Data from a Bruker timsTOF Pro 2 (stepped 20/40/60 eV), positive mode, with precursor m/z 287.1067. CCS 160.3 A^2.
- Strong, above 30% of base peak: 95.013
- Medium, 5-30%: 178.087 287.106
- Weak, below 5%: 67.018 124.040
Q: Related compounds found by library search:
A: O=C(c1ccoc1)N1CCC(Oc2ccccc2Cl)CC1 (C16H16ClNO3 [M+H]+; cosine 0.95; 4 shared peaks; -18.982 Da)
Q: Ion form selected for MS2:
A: [M+H]+
Q: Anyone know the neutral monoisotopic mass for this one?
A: 286.0987
Q: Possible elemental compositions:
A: C13H14N6S (-2.2 ppm), C12H18N2O4S (+2.4 ppm), C12H18F4OS (-7.1 ppm); 40 CHNOPSFCl formulas within 10 ppm
Q: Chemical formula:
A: C12H18N2O4S
Q: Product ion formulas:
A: 178.087 C10H12NO2+; 95.013 C5H3O2+
Q: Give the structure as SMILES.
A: CCS(=O)(=O)NC1CCN(C(=O)c2ccoc2)CC1
